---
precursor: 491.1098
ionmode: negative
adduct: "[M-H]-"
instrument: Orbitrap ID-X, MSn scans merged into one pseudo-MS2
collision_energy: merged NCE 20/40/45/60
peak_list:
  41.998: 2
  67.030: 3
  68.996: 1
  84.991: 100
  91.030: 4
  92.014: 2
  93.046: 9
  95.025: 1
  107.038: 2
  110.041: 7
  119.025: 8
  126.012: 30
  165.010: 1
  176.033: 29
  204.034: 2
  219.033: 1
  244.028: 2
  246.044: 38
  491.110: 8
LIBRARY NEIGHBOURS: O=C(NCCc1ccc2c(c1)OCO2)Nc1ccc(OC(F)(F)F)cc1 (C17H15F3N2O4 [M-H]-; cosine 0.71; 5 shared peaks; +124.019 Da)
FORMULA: C23H20ClF3N4O3
FRAGMENTS: 246.044 C12H9ClN3O-; 176.033 C7H5F3NO-; 84.991 CF3O-
SMILES: N1(c2ccc(=O)n(-c3cccc(Cl)c3)n2)CCCC(C(=O)Nc2ccc(OC(F)(F)F)cc2)C1
